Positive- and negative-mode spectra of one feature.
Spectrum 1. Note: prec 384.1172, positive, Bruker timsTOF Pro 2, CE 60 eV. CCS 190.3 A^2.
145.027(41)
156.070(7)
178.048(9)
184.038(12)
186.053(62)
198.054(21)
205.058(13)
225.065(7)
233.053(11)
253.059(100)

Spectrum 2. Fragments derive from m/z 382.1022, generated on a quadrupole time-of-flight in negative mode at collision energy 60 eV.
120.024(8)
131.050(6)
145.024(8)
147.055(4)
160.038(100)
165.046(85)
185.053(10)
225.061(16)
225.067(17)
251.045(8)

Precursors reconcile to 383.1099 from 384.1172 as [M+H]+; 383.1095 from 382.1022 as [M-H]-.
FORMULA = C17H16F3N3O4
FRAGMENTS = from the [M+H]+ precursor, 253.059 C12H8F3N2O+, 233.053 C12H7F2N2O+, 225.065 C11H8F3N2+, 205.058 C11H7F2N2+, 145.027 C7H4F3+
NAME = 4-{5-methyl-1-[3-(trifluoromethyl)phenyl]-1H-pyrazole-4-carbonyl}morpholine-3-carboxylic acid
SMILES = Cc1c(C(=O)N2CCOCC2C(=O)O)cnn1-c1cccc(C(F)(F)F)c1
